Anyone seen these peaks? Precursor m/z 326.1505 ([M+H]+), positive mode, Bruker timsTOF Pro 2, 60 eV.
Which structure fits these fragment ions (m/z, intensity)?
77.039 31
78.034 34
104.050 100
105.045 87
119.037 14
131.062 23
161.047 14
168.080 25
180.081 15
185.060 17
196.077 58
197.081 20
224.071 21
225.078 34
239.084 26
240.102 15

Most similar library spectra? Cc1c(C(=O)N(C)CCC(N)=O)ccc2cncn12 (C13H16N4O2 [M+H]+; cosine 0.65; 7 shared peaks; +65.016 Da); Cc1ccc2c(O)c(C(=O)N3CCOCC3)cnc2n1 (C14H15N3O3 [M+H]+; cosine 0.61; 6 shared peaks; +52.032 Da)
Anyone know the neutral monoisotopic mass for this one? 325.1426
Formula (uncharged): C18H19N3O3
Key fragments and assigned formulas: 239.084 C14H11N2O2+; 225.078 C14H11NO2+; 196.077 C13H10NO+; 168.080 C12H10N+; 105.045 C6H5N2+; 104.050 C7H6N+; 78.034 C5H4N+; 77.039 C6H5+
Are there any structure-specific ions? 77.039 = phenyl
SMILES: C12(c3cccnc3)CC(NC(=O)N1CC)c1cccc(OC)c1O2
Molecule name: 10-ethyl-6-methoxy-9-(pyridin-3-yl)-8-oxa-10,12-diazatricyclo[7.3.1.0,2,7]trideca-2,4,6-trien-11-one
